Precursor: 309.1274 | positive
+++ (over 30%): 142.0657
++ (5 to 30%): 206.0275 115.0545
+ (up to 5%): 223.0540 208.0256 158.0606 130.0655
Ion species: [M+H]+. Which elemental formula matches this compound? C15H20N2O3S. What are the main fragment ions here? 223.0540 C10H11N2O2S+, 206.0275 C10H8NO2S+, 142.0657 C10H8N+. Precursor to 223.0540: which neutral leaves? C5H10O. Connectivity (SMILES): CCC(CCO)NS(=O)(=O)c1cccc2ccc(C)nc12. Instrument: Bruker timsTOF Pro 2. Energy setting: 40 eV. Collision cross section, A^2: 166.9.
